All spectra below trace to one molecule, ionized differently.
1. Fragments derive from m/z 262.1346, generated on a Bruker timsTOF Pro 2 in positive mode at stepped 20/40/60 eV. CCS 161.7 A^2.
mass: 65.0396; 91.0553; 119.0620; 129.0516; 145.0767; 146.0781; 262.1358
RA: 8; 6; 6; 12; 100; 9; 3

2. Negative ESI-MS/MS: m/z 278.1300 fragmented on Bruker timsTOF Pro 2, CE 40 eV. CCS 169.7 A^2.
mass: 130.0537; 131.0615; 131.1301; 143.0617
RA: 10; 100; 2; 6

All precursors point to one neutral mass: 279.1379 from 262.1346 as [M+H-H2O]+, 279.1373 from 278.1300 as [M-H]-.
- Anyone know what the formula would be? C17H17N3O
- Fragment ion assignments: from the [M-H]- precursor, 143.0617 C9H7N2-; 131.0615 C8H7N2-; 130.0537 C8H6N2-
- Output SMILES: Cc1cccc(C(=O)NCCc2nc3ccccc3[nH]2)c1
